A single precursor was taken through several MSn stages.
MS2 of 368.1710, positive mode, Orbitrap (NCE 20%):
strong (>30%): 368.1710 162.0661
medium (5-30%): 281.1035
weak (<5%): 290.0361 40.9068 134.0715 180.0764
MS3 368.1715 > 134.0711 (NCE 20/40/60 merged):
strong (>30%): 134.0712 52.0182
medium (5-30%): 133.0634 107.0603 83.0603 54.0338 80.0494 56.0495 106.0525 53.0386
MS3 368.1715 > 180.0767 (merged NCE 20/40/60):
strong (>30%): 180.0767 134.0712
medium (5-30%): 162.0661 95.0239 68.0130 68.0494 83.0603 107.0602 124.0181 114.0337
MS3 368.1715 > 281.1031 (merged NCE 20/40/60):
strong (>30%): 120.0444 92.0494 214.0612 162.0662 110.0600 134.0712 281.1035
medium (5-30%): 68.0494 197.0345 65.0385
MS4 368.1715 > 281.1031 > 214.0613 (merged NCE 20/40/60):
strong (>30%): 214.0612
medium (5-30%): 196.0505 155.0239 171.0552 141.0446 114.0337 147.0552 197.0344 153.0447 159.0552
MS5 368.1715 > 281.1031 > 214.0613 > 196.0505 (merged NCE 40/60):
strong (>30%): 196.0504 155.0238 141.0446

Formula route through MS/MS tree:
C19H22N5O3+ -(C12H14N2O3)-> C7H8N3+
C19H22N5O3+ -(C4H9NO)-> C15H13N4O2+
adduct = [M+H]+
formula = C19H21N5O3
smiles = Nc1nc(C2CC2)ncc1C(=O)Nc1cccc(C(=O)N2CCOCC2)c1
